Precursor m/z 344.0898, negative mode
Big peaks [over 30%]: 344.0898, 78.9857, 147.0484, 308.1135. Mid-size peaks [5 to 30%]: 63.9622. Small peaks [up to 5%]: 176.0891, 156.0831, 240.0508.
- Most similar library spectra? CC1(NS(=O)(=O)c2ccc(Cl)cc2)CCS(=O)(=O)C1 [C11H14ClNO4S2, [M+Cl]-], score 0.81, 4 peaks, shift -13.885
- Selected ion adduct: [M+Cl]-
- Monoisotopic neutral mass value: 309.1210
- Possible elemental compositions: C9H20FN7S2 (-0.5 ppm), C10H19F4NO5 (+1.5 ppm), C13H21F2NO3S (-2.0 ppm), C11H15F4N5O (-2.8 ppm), C11H21ClFN5S (+4.5 ppm); 11 CHNOPSFCl formulas within 5 ppm
- Give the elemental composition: C13H21F2NO3S
- Which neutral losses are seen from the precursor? ClH (hydrogen chloride) to 308.1135
- Connectivity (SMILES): O=C(CS(=O)(=O)C1CCCC1)NC1CCC(F)(F)CC1
- Molecule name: 2-(cyclopentanesulfonyl)-N-(4,4-difluorocyclohexyl)acetamide
- MS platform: Orbitrap ID-X, MSn scans merged into one pseudo-MS2
- Which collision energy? stepped or merged NCE 15/20/40/60
